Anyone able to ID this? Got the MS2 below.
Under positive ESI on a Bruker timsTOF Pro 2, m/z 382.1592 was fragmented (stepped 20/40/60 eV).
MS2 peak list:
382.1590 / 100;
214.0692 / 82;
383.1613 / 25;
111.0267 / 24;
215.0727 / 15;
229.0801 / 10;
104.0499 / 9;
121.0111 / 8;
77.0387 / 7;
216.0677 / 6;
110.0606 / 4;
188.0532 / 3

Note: [M+H]+ assumed; M = 382.1592 - 1.0073 = 381.1519 Da.
90 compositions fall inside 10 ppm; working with C21H23N3O2S (+2.2 ppm; RDBE 12).
Taking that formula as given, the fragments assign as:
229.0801 C13H13N2S+, loss of C8H11NO2
214.0692 C13H12NS+, loss of C8H12N2O2
121.0111 C7H5S+, loss of C14H19N3O2
104.0499 C7H6N+, loss of C14H18N2O2S
77.0387 C6H5+, loss of C15H19N3O2S; phenyl
Assigned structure Cc1noc(C)c1CCC(=O)NC1CCCc2nc(-c3ccccc3)sc21; molecular formula C21H23N3O2S.
